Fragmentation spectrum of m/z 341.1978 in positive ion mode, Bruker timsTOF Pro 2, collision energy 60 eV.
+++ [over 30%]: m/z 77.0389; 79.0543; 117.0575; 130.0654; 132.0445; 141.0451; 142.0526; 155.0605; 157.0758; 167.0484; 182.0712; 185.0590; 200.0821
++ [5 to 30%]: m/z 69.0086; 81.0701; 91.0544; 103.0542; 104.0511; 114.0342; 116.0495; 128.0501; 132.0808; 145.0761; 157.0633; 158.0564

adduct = [M+H]+
formula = C19H24N4O2
smiles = C(=O)(Nc1nn(C)cc1-c1ccccc1)N1CCOCC1C1CCC1
